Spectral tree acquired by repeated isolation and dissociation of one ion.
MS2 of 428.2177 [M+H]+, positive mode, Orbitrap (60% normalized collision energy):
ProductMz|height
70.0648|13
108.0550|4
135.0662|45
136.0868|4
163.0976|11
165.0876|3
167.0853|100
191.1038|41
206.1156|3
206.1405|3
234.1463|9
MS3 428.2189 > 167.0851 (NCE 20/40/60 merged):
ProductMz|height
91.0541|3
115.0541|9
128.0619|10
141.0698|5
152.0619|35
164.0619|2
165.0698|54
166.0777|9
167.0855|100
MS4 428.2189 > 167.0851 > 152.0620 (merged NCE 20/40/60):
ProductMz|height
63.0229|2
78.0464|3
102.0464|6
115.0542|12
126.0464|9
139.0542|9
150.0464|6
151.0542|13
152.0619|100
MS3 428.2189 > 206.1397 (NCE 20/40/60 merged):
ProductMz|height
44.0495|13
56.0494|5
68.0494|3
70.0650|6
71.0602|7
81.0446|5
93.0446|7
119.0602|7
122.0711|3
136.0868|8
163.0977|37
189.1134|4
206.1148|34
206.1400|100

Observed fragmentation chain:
C24H26N7O+ -(C11H15N7O)-> C13H11+ -(CH3)-> C12H8+
MolecularFormula: C24H25N7O. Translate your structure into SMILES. CCn1nnc2c(N3CCN(C(=O)Cc4ccc(-c5ccccc5)cc4)CC3)ncnc21.
